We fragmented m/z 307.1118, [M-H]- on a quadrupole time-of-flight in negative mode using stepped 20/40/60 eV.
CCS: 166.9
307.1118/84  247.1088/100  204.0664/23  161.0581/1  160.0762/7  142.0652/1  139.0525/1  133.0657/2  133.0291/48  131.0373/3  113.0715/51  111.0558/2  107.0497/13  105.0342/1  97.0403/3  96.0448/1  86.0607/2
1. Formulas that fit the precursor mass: C15H20N2O3S (-1.3 ppm), C12H18F2N2O5 (+2.3 ppm), C10H18ClFN6O2 (+8.8 ppm); 42 CHNOPSFCl formulas within 10 ppm
2. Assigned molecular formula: C15H20N2O3S
3. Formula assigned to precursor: C15H19N2O3S-
4. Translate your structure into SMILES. CC(NC(=O)Cc1ccccc1O)C(=O)N1CCSCC1
